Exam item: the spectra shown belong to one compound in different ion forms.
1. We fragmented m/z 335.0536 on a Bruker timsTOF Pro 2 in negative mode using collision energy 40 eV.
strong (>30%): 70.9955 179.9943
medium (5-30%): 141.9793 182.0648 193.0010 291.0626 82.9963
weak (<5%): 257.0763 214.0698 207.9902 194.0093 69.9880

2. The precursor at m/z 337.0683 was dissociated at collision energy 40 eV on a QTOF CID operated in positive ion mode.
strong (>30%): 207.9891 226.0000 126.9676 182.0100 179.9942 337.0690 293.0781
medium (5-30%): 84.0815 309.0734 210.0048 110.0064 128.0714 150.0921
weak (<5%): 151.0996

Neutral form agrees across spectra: 336.0609 from 335.0536 as [M-H]-, 336.0610 from 337.0683 as [M+H]+.
{"formula": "C15H16N2O3S2", "fragments": "from the [M+H]+ precursor, 293.0781 C14H17N2OS2+, 207.9891 C9H6NOS2+, 182.0100 C8H8NS2+, 179.9942 C8H6NS2+, 84.0815 C5H10N+", "smiles": "Cc1nc(-c2cccs2)sc1C(=O)N1CCCCC1C(=O)O", "name": "1-[4-methyl-2-(thiophen-2-yl)-1,3-thiazole-5-carbonyl]piperidine-2-carboxylic acid"}
